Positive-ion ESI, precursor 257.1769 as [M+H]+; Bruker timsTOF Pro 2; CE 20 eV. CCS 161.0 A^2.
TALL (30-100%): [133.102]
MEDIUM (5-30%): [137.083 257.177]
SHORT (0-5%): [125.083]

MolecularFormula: C15H20N4
Any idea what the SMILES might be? Cc1cc(C)c(CNc2nnc(C)c(C)n2)c(C)c1
